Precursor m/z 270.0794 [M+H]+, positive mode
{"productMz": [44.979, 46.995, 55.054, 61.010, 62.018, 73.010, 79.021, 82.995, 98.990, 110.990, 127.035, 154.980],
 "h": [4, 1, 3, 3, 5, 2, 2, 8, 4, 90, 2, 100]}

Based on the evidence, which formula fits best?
C12H15NO4S
Calc. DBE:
6
Write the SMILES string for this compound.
CCC1COCCN1C(=O)c1ccc(C(=O)O)s1
Instrument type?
Orbitrap ID-X
Which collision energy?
NCE 60
